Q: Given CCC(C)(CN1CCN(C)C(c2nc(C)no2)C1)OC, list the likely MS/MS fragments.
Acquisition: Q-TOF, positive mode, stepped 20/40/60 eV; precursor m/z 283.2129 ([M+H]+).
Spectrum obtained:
mz	Int.	Ion
82.0532	3	C4H6N2+
82.0655	2	C5H8N+
83.0610	2	C4H7N2+
97.0767	55	C5H9N2+
123.0923	3	C7H11N2+
138.1162	14	C8H14N2+
152.1317	3	C9H16N2+
167.1551	49	C10H19N2+
199.1811	100	C11H23N2O+
251.1876	14	C13H23N4O+
283.2135	18	C14H27N4O2+
CCS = 162.5
